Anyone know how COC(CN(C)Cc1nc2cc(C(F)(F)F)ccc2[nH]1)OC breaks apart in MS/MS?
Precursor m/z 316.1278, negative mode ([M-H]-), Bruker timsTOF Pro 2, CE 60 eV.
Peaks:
98.004: 3, 118.010: 6, 138.020: 2, 157.021: 6, 158.029: 40, 178.035: 23, 198.042: 100, 210.028: 7, 226.060: 4
